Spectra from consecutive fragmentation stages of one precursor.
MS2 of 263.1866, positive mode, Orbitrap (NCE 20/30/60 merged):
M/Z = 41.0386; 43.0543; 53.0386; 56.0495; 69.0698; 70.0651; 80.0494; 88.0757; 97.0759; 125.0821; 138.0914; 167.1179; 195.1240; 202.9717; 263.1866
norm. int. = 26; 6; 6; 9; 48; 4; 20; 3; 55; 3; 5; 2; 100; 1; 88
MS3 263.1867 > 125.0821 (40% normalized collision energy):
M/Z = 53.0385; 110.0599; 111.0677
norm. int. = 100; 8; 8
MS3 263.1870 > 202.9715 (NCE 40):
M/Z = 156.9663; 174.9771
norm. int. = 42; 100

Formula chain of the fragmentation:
C14H23N4O+ -(C9H14O)-> C5H9N4+
Adduct: [M+H]+
Formula: C14H22N4O
Smiles: CC1CC(n2nnc3c2CN(C(=O)C(C)C)CC3)C1
